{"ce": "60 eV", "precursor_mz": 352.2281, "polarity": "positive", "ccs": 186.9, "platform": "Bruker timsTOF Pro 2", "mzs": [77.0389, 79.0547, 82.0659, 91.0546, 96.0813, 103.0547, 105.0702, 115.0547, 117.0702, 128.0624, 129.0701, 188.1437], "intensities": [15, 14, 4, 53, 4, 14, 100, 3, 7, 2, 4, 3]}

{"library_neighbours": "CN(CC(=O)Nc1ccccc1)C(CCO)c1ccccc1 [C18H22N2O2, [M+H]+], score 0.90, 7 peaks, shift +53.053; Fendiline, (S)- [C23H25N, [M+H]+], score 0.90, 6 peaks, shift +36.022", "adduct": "[M+H]+", "candidate_formulas": "C18H32F3NS (+0.2 ppm), C23H29NO2 (+2.8 ppm), C17H31F2NO4 (-3.7 ppm), C16H26FN7O (+7.2 ppm); 23 CHNOPSFCl formulas within 10 ppm", "formula": "C23H29NO2", "fragments": "117.0702 C9H9+, 105.0702 C8H9+, 103.0547 C8H7+, 96.0813 C6H10N+, 91.0546 C7H7+, 82.0659 C5H8N+, 79.0547 C6H7+, 77.0389 C6H5+", "smiles": "CC(CC(=O)N1CCC(CO)(Cc2ccccc2)CC1)c1ccccc1"}
